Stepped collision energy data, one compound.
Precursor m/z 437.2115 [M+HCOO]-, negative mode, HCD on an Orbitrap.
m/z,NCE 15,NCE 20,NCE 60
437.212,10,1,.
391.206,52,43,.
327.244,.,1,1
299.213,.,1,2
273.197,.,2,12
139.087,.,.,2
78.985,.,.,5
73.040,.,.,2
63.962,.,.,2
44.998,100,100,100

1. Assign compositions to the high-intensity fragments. 391.206 C21H31N2O3S-, 273.197 C17H25N2O-
2. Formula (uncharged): C21H32N2O3S
3. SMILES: c1(C2(NC(=O)CN3CCS(=O)(=O)CC3)CCCC2)ccc(C(C)(C)C)cc1
